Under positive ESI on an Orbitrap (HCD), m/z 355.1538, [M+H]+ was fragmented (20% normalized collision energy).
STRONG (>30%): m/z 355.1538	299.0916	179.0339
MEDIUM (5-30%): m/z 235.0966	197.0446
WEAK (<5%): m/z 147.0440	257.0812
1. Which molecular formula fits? C21H22O5
2. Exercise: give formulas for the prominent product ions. 299.0916 C17H15O5+, 235.0966 C13H15O4+, 179.0339 C9H7O4+
3. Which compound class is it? Flavonoids / Flavans
4. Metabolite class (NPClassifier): Shikimates and Phenylpropanoids / Flavonoids / Flavanones
5. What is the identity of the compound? Isoxanthohumol(Sophora)
6. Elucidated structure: COc1cc(O)c(CC=C(C)C)c2c1C(=O)CC(c1ccc(O)cc1)O2
